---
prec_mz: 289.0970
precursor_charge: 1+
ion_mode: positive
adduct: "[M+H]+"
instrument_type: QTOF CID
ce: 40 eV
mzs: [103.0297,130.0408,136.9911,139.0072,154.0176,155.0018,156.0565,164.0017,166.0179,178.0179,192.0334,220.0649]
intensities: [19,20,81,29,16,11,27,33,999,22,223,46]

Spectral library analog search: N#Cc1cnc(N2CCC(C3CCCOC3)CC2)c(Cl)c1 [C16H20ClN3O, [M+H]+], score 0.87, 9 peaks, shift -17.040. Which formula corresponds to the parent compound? C13H13ClN6. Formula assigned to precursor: C13H14ClN6+. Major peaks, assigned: 220.0649 C11H11ClN3+; 192.0334 C9H7ClN3+; 166.0179 C7H5ClN3+; 164.0017 C7H3ClN3+; 136.9911 C6H2ClN2+. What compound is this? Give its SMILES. N#Cc1cnc(N2CCC(n3cncn3)CC2)c(Cl)c1.
